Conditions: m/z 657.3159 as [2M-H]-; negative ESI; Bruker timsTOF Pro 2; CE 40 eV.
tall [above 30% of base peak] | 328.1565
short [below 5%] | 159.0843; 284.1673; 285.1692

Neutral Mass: 329.1627
Formula: C19H23NO4
Smiles: CC1CN(C(=O)C2CC23CCOc2ccccc23)CC1(C)C(=O)O
